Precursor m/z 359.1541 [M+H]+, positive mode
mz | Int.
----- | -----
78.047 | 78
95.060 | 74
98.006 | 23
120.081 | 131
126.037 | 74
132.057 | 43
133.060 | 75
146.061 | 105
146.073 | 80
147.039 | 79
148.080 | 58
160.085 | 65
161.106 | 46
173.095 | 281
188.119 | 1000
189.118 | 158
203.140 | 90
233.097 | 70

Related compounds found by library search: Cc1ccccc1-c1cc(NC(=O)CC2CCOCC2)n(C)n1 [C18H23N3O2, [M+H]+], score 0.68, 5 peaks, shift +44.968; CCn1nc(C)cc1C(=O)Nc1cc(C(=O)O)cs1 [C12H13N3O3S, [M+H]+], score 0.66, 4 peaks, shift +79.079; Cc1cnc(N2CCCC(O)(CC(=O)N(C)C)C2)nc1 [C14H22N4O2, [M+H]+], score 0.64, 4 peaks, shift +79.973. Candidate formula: C18H22N4O2S. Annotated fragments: 188.119 C11H14N3+; 146.073 C8H8N3+. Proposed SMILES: Cc1ccc(S(=O)(=O)Nc2ccc3c(c2)nc(C(C)(C)C)n3C)cn1. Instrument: Bruker timsTOF Pro 2. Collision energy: 60 eV. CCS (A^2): 191.8.
